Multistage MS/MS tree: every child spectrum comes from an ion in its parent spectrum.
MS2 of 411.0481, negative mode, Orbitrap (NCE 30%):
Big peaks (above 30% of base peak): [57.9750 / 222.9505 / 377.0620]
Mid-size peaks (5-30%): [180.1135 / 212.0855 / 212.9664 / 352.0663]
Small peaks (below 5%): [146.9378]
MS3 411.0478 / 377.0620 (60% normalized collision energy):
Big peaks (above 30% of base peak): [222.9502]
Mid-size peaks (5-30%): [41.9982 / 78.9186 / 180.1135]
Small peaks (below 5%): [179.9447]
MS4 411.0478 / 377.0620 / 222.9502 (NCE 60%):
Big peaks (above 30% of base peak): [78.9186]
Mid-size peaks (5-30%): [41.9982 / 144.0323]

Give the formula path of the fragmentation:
C16H20BrN4O2S-, minus H2S gives C16H18BrN4O2-
Q: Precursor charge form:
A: [M-H]-
Q: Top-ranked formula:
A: C16H21BrN4O2S
Q: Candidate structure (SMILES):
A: O=C(CCN1CCCCC1)NNC(=S)NC(=O)c1ccc(Br)cc1
